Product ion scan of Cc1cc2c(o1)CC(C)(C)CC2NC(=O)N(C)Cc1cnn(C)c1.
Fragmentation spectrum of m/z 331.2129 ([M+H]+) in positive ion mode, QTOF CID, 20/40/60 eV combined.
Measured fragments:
mass,Abund,Ion
95.060,100,C5H7N2+
163.112,15,C11H15O+
274.192,14,
162.128,13,C11H16N+
206.118,4,C12H16NO2+
148.076,3,C9H10NO+
